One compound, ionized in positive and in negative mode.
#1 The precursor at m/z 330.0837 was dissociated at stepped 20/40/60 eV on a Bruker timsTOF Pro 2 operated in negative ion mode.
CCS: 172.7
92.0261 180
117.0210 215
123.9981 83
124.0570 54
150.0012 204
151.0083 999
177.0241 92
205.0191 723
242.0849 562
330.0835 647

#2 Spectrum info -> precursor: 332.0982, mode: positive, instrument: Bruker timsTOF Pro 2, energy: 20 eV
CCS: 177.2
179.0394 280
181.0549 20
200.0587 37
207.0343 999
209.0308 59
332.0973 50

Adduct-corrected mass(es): 331.0910 from 330.0837 as [M-H]-; 331.0909 from 332.0982 as [M+H]+.
FORMULA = C15H14FN5OS
FRAGMENTS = from the [M+H]+ precursor, 207.0343 C8H7N4OS+
SMILES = Cc1ccc(F)cc1NC(=O)C(C)Sc1ncnc2[nH]cnc12
